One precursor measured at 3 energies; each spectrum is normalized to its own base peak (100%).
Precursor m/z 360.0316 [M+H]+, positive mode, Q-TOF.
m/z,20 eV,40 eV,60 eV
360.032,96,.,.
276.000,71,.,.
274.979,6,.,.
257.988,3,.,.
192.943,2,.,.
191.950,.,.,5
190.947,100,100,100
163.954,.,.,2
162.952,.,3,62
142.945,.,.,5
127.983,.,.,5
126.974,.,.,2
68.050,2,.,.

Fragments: 276.000 C11H9Cl2FNO2+, 190.947 C7H2Cl2FO+, 162.952 C6H2Cl2F+
Formula: C14H12Cl2FN3O3
Smiles: Cc1nnc(C2CC(O)CN2C(=O)c2cc(F)c(Cl)cc2Cl)o1
Name: (3R,5R)-1-(2,4-dichloro-5-fluorobenzoyl)-5-(5-methyl-1,3,4-oxadiazol-2-yl)pyrrolidin-3-ol
